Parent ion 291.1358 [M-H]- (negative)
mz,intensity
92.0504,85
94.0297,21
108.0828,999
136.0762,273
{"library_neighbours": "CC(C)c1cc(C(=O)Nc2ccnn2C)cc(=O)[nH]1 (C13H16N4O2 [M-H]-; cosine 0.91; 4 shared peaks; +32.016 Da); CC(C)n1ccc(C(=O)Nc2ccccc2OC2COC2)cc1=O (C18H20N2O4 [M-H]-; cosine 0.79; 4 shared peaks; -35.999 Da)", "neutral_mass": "292.1423", "formula": "C15H20N2O4", "precursor_ion": "C15H19N2O4-", "fragments": "136.0762 C8H10NO-, 108.0828 C7H10N-, 92.0504 C6H6N-", "smiles": "CC(C)c1cc(C(=O)N2CC(C)C(C(=O)O)C2)cc(O)n1", "instrument": "Bruker timsTOF Pro 2", "collision_energy": "60 eV", "ccs": "173.6"}
